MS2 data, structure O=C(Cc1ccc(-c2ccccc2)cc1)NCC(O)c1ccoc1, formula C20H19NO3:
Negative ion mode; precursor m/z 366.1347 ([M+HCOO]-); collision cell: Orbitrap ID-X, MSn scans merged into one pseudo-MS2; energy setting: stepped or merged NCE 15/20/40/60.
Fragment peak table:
strong (>30%): 44.9977 152.0350 [C7H6NO3-] 167.0864 [C13H11-]
medium (5-30%): 41.9984 [CNO-] 124.0404 [C6H6NO2-] 320.1293 [C20H18NO3-]
